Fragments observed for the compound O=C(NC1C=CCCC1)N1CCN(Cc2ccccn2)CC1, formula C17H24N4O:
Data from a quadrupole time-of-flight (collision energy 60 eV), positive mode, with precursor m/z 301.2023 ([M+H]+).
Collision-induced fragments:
Tall (> 30 %): [70.0654,81.0698,84.0688,92.0499,99.0922,135.0920]
Medium (5–30 %): [65.0390,79.0545,80.0497,83.0608,85.0757,93.0576,94.0657,106.0654,118.0644,133.0760]
